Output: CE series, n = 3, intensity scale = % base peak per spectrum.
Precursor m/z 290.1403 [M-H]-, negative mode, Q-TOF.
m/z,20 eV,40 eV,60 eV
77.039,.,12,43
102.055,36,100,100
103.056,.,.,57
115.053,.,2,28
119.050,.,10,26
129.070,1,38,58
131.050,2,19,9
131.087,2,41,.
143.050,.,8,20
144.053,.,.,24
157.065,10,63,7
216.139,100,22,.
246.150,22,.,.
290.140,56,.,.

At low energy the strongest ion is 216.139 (C14H18NO-), but at high energy 102.055 (C4H8NO2-) outgrows it.
Formula: C16H21NO4
Name: 2-[N-ethyl-1-(2-phenyloxan-3-yl)formamido]acetic acid
Smiles: CCN(CC(=O)O)C(=O)C1CCCOC1c1ccccc1
